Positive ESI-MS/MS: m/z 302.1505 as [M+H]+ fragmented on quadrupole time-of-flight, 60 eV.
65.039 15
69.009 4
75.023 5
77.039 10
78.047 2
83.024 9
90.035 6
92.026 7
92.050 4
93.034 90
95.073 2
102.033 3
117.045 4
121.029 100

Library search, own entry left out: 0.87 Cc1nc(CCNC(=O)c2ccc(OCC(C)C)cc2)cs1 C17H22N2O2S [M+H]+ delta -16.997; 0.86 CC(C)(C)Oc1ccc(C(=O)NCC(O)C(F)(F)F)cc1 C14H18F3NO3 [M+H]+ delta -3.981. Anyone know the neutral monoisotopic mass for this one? 301.1426. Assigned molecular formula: C16H19N3O3. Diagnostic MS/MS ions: 77.039 = phenyl. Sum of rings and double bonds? 9. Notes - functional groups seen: amide; benzene ring. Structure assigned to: N-cyclopropyl-4-{[3-(propan-2-yl)-1,2,4-oxadiazol-5-yl]methoxy}benzamide. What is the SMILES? CC(C)c1noc(COc2ccc(C(=O)NC3CC3)cc2)n1.
